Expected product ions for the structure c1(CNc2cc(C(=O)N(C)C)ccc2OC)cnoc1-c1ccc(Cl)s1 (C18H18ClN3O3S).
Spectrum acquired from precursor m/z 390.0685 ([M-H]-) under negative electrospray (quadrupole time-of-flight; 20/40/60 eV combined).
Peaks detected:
390.0689 37
337.0427 3
272.1036 3
195.9625 10
193.0984 37
178.0748 100
167.9681 3
163.0512 5
159.9865 7
